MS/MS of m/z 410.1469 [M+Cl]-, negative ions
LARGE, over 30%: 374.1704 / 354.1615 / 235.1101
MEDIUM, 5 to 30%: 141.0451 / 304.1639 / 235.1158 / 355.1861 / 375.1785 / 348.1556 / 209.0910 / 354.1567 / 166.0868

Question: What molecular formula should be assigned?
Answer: C17H24F3N3O3
Question: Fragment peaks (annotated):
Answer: 375.1785 C17H24F3N3O3-, 374.1704 C17H23F3N3O3-, 354.1615 C17H22F2N3O3-, 348.1556 C15H21F3N3O3-, 304.1639 C14H21F3N3O-
Question: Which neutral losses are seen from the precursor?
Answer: Cl (a chlorine radical) to 375.1785, ClH (hydrogen chloride) to 374.1704
Question: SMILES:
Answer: c1(C(=O)N2CCCN(CC(F)(F)F)CC2)[nH]c(CC)c(C(=O)OC)c1C
Question: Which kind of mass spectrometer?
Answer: Bruker timsTOF Pro 2
Question: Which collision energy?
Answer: 40 eV
Question: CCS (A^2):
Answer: 194.7
